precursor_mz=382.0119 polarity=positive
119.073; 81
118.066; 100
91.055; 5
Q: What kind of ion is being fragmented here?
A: [M+H]+
Q: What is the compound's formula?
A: C16H16BrNO3S
Q: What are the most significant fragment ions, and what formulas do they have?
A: 119.073 C8H9N+; 118.066 C8H8N+; 91.055 C7H7+
Q: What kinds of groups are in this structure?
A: aniline nitrogen, sulfonamide, benzene ring, aryl bromide
Q: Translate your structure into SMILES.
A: c1cc(Br)cc(S(=O)(=O)N2CCc3ccccc32)c1OCC
Q: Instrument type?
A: Bruker timsTOF Pro 2
Q: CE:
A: 60 eV
Q: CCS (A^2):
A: 171.4
